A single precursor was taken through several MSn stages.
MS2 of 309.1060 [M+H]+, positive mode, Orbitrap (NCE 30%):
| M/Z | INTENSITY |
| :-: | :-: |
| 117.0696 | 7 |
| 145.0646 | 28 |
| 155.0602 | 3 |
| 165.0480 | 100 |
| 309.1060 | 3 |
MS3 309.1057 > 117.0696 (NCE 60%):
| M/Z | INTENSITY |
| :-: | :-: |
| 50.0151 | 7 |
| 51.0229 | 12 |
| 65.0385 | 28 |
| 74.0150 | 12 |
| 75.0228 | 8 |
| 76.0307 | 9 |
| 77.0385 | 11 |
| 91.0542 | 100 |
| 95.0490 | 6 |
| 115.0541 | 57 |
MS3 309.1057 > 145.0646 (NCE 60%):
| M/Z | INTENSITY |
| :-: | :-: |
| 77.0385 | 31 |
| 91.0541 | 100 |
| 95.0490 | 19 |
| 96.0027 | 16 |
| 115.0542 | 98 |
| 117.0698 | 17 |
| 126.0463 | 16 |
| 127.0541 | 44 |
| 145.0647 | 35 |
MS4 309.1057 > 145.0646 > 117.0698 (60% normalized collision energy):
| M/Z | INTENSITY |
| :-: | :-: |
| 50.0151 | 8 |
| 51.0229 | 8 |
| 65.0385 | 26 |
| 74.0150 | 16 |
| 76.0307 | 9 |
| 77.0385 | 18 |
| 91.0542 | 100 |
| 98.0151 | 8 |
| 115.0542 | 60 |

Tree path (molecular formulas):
C18H17N2OS+ -(C9H8N2OS)-> C9H9+
C18H17N2OS+ -(C8H8N2S)-> C10H9O+ -(CO)-> C9H9+
1. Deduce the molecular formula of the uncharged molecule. C18H16N2OS
2. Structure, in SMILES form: Cc1ccc2nc(NC(=O)C3CC3c3ccccc3)sc2c1
